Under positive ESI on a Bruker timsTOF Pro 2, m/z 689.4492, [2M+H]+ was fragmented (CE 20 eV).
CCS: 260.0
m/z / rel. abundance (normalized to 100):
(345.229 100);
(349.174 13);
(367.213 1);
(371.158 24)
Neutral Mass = 344.2212
Formula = C19H28N4O2
Precursor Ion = C38H57N8O4+
Fragments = 345.229 C19H29N4O2+
